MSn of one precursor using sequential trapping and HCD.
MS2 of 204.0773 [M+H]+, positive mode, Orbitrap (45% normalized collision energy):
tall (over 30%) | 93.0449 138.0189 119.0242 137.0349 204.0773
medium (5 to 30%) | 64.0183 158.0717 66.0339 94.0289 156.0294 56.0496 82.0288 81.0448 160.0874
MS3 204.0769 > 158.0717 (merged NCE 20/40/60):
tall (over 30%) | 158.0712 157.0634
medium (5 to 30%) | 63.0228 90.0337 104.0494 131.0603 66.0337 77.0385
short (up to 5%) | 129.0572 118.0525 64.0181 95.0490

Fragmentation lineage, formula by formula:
C10H10N3O2+ -(CH2O2)-> C9H8N3+
- Which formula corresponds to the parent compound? C10H9N3O2
- Can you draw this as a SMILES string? O=C(O)c1ccc2nnc(C3CC3)n2c1
